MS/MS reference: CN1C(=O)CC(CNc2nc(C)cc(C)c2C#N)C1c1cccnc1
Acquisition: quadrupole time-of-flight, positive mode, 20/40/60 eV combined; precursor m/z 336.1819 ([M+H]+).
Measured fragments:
336.183 / 100 "C19H22N5O+"; 160.087 / 85 "C9H10N3+"; 177.103 / 44 "C10H13N2O+"; 118.065 / 29 "C8H8N+"; 131.062 / 19 "C8H7N2+"; 146.060 / 13 "C9H8NO+"; 130.065 / 12 "C9H8N+"; 117.058 / 11 "C8H7N+"; 104.050 / 11 "C7H6N+"; 133.077 / 8 "C8H9N2+"; 77.039 / 5 "C6H5+"
Ion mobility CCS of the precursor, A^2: 183.6
